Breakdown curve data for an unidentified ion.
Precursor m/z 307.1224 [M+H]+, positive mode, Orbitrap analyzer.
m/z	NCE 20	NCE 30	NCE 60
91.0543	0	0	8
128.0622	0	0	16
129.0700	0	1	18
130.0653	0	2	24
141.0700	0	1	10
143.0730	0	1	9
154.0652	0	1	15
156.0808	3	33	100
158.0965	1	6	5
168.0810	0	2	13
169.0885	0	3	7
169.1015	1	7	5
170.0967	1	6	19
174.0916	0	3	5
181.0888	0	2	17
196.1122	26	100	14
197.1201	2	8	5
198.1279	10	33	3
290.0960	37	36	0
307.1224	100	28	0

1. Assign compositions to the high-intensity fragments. 290.0960 C14H16N3O2S+; 129.0700 C10H9+
2. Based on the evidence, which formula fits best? C14H18N4O2S
3. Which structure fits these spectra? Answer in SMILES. NS(=O)(=O)CCc1cn(-c2cccc3c2CCCC3)nn1
